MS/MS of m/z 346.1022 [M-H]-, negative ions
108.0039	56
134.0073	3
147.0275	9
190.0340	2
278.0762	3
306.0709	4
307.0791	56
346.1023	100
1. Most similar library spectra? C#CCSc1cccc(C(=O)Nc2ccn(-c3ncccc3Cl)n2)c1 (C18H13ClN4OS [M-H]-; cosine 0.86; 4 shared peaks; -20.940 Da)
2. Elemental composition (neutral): C20H17N3OS
3. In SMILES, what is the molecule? c1c(C)c(NC(=O)c2cccc(SCC#C)c2)nn1-c1ccccc1
4. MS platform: Bruker timsTOF Pro 2
5. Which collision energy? 20/40/60 eV combined
6. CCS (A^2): 195.0
